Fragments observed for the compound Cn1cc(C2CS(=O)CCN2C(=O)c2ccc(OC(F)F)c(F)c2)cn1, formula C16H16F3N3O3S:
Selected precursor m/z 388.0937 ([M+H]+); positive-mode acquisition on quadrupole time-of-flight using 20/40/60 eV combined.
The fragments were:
{"peaks": [[108.068,6],[109.077,16],[139.020,73],[189.016,100],[218.043,8],[232.058,42],[280.026,22],[388.094,55]]}
Ion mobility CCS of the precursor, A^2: 191.4
